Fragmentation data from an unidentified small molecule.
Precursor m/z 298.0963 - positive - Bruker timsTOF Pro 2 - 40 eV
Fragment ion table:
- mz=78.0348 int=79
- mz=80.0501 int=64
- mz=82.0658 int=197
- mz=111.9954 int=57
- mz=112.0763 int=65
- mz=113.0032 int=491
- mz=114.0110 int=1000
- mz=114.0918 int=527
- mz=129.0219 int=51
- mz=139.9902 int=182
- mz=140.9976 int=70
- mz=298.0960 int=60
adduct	[M+H]+
neutral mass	297.0880
precursor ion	C13H17ClN3O3+
fragments	114.0918 C6H12NO+; 114.0110 C5H5ClN+; 82.0658 C5H8N+
formula	C13H16ClN3O3
rdbe	7
groups	amide, methoxy, pyridine, pyrrolidine, aryl chloride
smiles	COCC1(C(N)=O)CCCN1C(=O)c1ccncc1Cl
